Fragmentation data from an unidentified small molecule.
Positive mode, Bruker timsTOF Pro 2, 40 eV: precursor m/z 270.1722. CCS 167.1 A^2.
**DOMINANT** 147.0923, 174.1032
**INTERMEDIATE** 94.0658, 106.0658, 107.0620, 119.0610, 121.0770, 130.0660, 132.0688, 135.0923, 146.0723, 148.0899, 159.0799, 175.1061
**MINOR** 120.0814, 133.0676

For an [M+H]+ ion, the uncharged species has mass 270.1722 - 1.0073 = 269.1649 Da.
Of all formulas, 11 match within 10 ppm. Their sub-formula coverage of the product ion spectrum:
C12H20FN5O -1.0 ppm, 47%
C15H19N5 +3.3 ppm, 85%
C12H23N5S -9.3 ppm, 38%
Result: C15H19N5 explains the most MS/MS signal at +3.3 ppm, RDBE 9.
The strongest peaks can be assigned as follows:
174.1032 C10H12N3+, loss of C5H8N2
147.0923 C9H11N2+, loss of C6H9N3
146.0723 C8H8N3+, loss of C7H12N2
135.0923 C8H11N2+, loss of C7H9N3
107.0620 C6H7N2+, loss of C9H13N3
Fragment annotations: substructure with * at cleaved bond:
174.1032 *C1CN(c2ncnc3c2CCC3)C1
135.0923 *CC(C*)n1nc(C)cc1C
107.0620 *C(*)n1nc(C)cc1C
Verdict: Cc1cc(C)n(C2CN(c3ncnc4c3CCC4)C2)n1 (formula C15H19N5).
